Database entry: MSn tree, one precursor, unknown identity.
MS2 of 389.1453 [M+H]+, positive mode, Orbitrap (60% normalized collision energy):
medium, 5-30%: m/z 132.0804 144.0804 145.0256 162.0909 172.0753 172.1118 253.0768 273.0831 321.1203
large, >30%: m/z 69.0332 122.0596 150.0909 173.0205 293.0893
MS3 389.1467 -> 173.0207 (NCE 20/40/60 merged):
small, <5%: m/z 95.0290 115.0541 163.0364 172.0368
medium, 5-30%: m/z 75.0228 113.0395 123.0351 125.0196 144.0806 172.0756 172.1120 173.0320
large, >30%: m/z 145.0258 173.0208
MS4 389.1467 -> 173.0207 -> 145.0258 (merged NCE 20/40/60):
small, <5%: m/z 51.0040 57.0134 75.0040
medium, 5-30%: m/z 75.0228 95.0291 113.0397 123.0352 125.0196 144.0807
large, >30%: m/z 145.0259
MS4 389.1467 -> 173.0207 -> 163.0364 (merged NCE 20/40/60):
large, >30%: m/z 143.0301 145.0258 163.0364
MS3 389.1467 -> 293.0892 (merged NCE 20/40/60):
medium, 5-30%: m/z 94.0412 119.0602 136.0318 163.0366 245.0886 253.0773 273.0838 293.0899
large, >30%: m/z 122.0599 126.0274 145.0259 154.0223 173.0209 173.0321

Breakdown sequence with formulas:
C21H20F3N2O2+ -(C13H16N2O)-> C8H4F3O+ -(CO)-> C7H4F3+
C21H20F3N2O2+ -(C6H8O)-> C15H12F3N2O+
Q: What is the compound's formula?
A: C21H19F3N2O2
Q: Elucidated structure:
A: O=C(Nc1ccc2c(c1)N(C(=O)C1CC1)CCC2)c1ccc(C(F)(F)F)cc1
